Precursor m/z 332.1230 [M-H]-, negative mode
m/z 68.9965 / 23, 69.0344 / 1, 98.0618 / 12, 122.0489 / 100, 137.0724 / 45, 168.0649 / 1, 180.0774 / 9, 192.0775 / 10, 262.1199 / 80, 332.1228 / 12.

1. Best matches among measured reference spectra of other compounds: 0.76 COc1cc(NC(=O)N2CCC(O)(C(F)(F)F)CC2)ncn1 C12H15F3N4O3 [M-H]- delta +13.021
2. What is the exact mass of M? 333.1300
3. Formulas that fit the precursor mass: C14H18F3N3O3 (+0.8 ppm), C17H23N3S2 (-9.2 ppm), C10H25Cl2N5O3 (-9.5 ppm); 52 CHNOPSFCl formulas within 10 ppm
4. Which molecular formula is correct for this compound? C14H18F3N3O3
5. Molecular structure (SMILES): COc1ncc(C)cc1NC(=O)N1CCC(O)(C(F)(F)F)CC1
6. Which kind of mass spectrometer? Bruker timsTOF Pro 2
7. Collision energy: stepped 20/40/60 eV
8. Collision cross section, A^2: 175.5
